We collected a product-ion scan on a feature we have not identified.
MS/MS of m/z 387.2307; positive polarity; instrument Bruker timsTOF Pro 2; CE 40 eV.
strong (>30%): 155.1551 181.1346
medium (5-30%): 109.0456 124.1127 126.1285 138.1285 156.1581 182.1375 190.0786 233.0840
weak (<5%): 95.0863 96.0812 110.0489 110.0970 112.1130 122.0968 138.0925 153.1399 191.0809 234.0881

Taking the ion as [M+H]+, the neutral mass is 387.2307 - 1.0073 = 386.2234 Da.
formula_candidates=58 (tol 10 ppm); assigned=C20H27FN6O; error=+1.0 ppm; rdbe=10
Reading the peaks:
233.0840 C11H10FN4O+, loss of C9H18N2
190.0786 C10H9FN3+, loss of C10H19N3O
181.1346 C10H17N2O+, loss of C10H11FN4
155.1551 C9H19N2+, loss of C11H9FN4O
138.1285 C9H16N+, loss of C11H12FN5O
126.1285 C8H16N+, loss of C12H12FN5O
124.1127 C8H14N+, loss of C12H14FN5O
110.0970 C7H12N+, loss of C13H16FN5O
109.0456 C7H6F+, loss of C13H22N6O; fluorobenzyl
Substructure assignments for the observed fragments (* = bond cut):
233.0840 *C(=O)NCc1ncn(Cc2cccc(F)c2)n1
190.0786 *Cc1ncn(Cc2cccc(F)c2)n1
181.1346 *C(=O)N1CCC2(CCCN(C)C2)C1
155.1551 *N1CCC2(CCCN(C)C2)C1
This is N-({1-[(3-fluorophenyl)methyl]-1H-1,2,4-triazol-3-yl}methyl)-7-methyl-2,7-diazaspiro[4.5]decane-2-carboxamide (C20H27FN6O): CN1CCCC2(CCN(C(=O)NCc3ncn(Cc4cccc(F)c4)n3)C2)C1
